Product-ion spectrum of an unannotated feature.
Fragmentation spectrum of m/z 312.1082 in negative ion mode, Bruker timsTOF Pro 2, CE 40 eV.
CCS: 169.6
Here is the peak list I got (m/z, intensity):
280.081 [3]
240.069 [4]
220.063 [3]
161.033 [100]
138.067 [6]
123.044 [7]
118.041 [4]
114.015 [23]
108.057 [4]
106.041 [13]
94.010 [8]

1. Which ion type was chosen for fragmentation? [M-H]-
2. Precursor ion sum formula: C13H13F3N5O-
3. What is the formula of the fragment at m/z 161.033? C6H4F3N2-
4. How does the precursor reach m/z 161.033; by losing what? C7H9N3O
5. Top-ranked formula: C13H14F3N5O
6. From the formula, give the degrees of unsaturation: 8
7. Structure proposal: c1(C2CC(OC)CN2c2ccc(C(F)(F)F)cn2)ncn[nH]1
8. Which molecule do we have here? 2-[(2S,4R)-4-methoxy-2-(1H-1,2,4-triazol-5-yl)pyrrolidin-1-yl]-5-(trifluoromethyl)pyridine
